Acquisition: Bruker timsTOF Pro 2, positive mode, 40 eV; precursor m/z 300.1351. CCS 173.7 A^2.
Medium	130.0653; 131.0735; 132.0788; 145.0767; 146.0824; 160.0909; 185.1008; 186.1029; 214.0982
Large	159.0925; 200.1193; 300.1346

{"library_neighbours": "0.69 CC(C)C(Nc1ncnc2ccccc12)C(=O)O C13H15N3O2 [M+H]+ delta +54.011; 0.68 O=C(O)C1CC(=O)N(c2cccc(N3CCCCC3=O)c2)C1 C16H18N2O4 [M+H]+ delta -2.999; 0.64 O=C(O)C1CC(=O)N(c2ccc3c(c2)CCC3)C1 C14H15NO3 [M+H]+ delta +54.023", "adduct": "[M+H]+", "formula": "C16H17N3O3", "fragments": "214.0982 C12H12N3O+, 200.1193 C12H14N3+, 186.1029 C11H12N3+, 159.0925 C10H11N2+, 131.0735 C9H9N+, 130.0653 C9H8N+", "smiles": "Cc1cc(C)n(-c2cccc(N3CC(C(=O)O)CC3=O)c2)n1", "name": "1-[3-(3,5-dimethyl-1H-pyrazol-1-yl)phenyl]-5-oxopyrrolidine-3-carboxylic acid"}
